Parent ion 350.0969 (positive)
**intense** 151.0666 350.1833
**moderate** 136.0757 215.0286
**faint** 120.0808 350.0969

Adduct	[M+H]+
Neutral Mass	349.0896
Formula	C16H16FN3O3S
Rdbe	10
Instrument	Orbitrap ID-X
Collision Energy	20% (normalized)
